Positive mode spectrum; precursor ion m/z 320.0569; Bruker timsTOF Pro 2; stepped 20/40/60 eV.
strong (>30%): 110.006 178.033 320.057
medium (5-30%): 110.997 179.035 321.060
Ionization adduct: [M+H]+. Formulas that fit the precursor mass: C15H10FNO6 (+1.3 ppm), C13H12F3NO3S (+2.0 ppm), C19H13NS2 (+2.1 ppm), C18H9NO5 (+4.9 ppm), C14H11FN3O3P (-8.1 ppm); 71 CHNOPSFCl formulas within 10 ppm. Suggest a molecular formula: C13H12F3NO3S. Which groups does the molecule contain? ester, thiophene, trifluoromethyl. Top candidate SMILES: Cc1oc(-c2cccs2)nc1CC(=O)OCCC(F)(F)F.
